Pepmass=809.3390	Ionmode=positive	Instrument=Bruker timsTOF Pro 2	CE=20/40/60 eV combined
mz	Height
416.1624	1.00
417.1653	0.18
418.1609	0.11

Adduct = [2M+Na]+
Neutral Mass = 393.1732
Formula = C19H25ClFN5O
Precursor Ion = C38H50Cl2F2N10NaO2+
Fragments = 416.1624 C19H25ClFN5NaO+
Rdbe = 9
